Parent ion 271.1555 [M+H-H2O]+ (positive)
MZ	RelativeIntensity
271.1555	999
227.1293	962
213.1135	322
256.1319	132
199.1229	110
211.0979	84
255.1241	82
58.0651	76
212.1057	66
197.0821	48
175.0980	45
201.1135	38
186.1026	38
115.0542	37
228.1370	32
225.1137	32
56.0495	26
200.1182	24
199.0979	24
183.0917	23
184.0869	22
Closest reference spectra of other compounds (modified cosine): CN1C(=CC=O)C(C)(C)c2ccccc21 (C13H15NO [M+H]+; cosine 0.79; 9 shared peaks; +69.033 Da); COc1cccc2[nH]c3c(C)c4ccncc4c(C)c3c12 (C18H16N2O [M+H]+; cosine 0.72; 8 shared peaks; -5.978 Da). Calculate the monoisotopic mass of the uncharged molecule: 288.1586. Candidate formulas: C7H22ClFN8O (-0.4 ppm), C15H20N4O2 (+0.6 ppm), C10H21ClN8 (+3.5 ppm); 8 CHNOPSFCl formulas within 5 ppm. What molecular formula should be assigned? C15H20N4O2. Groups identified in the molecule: amide, methoxy, secondary amine, benzene ring, pyrazole. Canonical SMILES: CNCCN(C)C(=O)c1cn[nH]c1-c1ccc(OC)cc1. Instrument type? Orbitrap ID-X, MSn scans merged into one pseudo-MS2. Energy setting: stepped or merged NCE 20/40/60.
